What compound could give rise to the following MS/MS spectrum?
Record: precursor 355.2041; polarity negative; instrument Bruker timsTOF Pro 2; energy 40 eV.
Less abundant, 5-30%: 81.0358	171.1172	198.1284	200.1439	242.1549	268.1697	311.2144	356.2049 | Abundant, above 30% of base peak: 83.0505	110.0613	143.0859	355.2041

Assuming [M-H]-, what neutral mass results? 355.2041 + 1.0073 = 356.2114 Da.
40 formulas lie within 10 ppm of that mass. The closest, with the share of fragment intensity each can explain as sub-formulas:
C14H28N8OS +2.0 ppm, 95%
C21H28N2O3 +3.9 ppm, 97%
C11H26F2N8O3 +5.0 ppm, 95%
C15H29N6O2P +6.8 ppm, 97%
C14H25FN8O2 +8.2 ppm, 97%
Tied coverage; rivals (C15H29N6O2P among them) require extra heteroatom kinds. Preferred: C21H28N2O3, +3.9 ppm, RDBE 9.
Peak-by-peak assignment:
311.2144 C20H27N2O-, loss of carbon dioxide (CO2)
268.1697 C18H22NO-, loss of C3H5NO2
242.1549 C16H20NO-, loss of C5H7NO2
200.1439 C14H18N-, loss of C7H9NO3
198.1284 C14H16N-, loss of C7H11NO3
143.0859 C11H11-, loss of C10H16N2O3
110.0613 C6H8NO-, loss of C15H19NO2
83.0505 C5H7O-, loss of C16H20N2O2
81.0358 C5H5O-, loss of C16H22N2O2
Likely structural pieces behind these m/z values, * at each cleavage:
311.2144 *C1CCC(C(=O)N2CCC3(CCc4ccccc4C3)CC2)CN1
242.1549 *C(*)C(=O)N1CCC2(CCc3ccccc3C2)CC1
200.1439 *N1CCC2(CCc3ccccc3C2)CC1
198.1284 *N1CCC2(CCc3ccccc3C2)CC1
Structure: O=C(O)C1CCC(C(=O)N2CCC3(CCc4ccccc4C3)CC2)CN1 (C21H28N2O3).
